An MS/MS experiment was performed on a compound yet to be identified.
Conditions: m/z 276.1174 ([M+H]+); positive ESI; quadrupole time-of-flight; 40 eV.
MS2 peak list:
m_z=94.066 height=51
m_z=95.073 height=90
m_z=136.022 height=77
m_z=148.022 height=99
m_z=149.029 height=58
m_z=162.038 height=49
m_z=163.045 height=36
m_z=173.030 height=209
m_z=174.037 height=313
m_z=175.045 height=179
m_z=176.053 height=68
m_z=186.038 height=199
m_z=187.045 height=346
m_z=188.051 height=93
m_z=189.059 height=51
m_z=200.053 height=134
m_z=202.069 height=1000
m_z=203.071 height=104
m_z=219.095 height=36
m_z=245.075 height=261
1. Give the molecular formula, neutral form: C14H17N3OS
2. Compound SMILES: CNC(=O)N1CCC(c2nc3ccccc3s2)CC1
